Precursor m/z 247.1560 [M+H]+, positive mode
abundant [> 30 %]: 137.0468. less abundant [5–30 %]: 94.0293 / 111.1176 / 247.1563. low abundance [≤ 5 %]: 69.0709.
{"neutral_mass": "246.1481", "candidate_formulas": "C13H18N4O (+2.7 ppm), C11H23N2O2P (-4.0 ppm), C13H26S2 (+4.6 ppm), C8H18F4N4 (+8.0 ppm), C12H22O5 (+8.1 ppm); 7 CHNOPSFCl formulas within 10 ppm", "formula": "C13H18N4O", "groups": "furan", "smiles": "C1(Cn2nnc(-c3ccco3)n2)CCCCCC1", "instrument": "Bruker timsTOF Pro 2", "collision_energy": "20 eV", "ccs": "159.8"}
